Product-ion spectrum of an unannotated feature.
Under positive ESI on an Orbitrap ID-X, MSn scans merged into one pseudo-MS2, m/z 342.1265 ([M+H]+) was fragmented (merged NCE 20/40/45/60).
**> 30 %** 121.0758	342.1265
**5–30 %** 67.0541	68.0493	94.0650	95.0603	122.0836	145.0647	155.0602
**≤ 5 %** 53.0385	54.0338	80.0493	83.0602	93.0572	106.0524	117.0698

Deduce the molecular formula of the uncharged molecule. C18H19N3O2S. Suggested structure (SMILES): C1C(Cn2cc(C)cn2)CN1S(=O)(=O)c1cccc2ccccc12.
